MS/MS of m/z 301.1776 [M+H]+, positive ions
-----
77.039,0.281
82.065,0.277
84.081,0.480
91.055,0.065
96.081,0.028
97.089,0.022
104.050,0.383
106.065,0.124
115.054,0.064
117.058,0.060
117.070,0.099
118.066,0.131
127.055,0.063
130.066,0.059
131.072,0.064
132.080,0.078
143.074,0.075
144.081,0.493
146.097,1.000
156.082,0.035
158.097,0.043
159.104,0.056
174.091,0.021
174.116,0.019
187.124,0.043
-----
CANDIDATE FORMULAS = C15H20N6O (+1.5 ppm), C15H28N2S2 (+3.1 ppm), C14H24N2O5 (+6.0 ppm); 22 CHNOPSFCl formulas within 10 ppm
FORMULA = C15H20N6O
FRAGMENTS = 146.097 C10H12N+, 144.081 C10H10N+, 118.066 C8H8N+, 106.065 C7H8N+, 104.050 C7H6N+, 84.081 C5H10N+, 82.065 C5H8N+, 77.039 C6H5+
DIAGNOSTIC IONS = 84.081 = tetrahydropyridinium (piperidine type); 77.039 = phenyl
SMILES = CN(Cc1nnnn1C)C1CCCN(c2ccccc2)C1=O
INSTRUMENT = Bruker timsTOF Pro 2
COLLISION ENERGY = 60 eV
CCS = 169.7
